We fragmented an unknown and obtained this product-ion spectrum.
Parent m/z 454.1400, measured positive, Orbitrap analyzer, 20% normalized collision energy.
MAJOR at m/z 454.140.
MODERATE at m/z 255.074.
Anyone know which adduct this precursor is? [M+Na]+
Elemental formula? C21H25N3O5S
Tentative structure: O=S(C)(=O)N(c1ccccc1)C(C)C(=O)Nc1ccccc1C(=O)N1CCOCC1
